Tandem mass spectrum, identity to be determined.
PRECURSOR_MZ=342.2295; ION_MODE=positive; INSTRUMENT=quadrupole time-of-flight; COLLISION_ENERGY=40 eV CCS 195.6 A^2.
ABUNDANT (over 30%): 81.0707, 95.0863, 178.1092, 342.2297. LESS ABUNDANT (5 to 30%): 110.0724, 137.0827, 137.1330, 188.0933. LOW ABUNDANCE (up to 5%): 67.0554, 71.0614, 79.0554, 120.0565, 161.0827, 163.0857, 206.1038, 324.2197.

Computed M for [M+H]+: 342.2295 - 1.0073 = 341.2222
Filtering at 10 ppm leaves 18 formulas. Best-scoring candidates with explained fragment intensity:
C16H28FN5O2 -1.4 ppm, 93%
C19H27N5O +1.9 ppm, 94%
C17H32N3O2P -2.9 ppm, 50%
C18H31NO5 +5.9 ppm, 51%
C16H31N5OS -7.9 ppm, 88%
Formula C19H27N5O matches the most product ion signal (+1.9 ppm, 9 rings plus double bonds).
Formulas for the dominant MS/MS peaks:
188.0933 C9H10N5+, loss of C10H18O
178.1092 C8H12N5+, loss of C11H16O
137.1330 C10H17+, loss of C9H11N5O
110.0724 C5H8N3+, loss of C14H20N2O
95.0863 C7H11+, loss of C12H17N5O
81.0707 C6H9+, loss of C13H19N5O
79.0554 C6H7+, loss of C13H21N5O
Proposed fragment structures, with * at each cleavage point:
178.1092 *Nc1cn(C)nc1-c1cnn(C)c1
137.1330 *C1CCC2CCCCC2C1
81.0707 *C1CCCCC1*
79.0554 *C1CCCCC1*
On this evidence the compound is N-{1,1'-dimethyl-1H,1'H-[3,4'-bipyrazol]-4-yl}-decahydronaphthalene-2-carboxamide (C19H27N5O), SMILES Cn1cc(-c2nn(C)cc2NC(=O)C2CCC3CCCCC3C2)cn1.
